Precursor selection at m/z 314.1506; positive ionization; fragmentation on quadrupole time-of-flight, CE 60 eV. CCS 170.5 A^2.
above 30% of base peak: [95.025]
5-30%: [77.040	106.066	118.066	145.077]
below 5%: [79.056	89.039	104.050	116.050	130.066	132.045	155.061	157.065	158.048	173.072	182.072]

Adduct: [M+H]+
Neutral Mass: 313.1426
Precursor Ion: C17H20N3O3+
Formula: C17H19N3O3
Rdbe: 10
Smiles: c1ccc(NC(=O)c2ccnn2CC2CCC2)cc1CC(=O)O
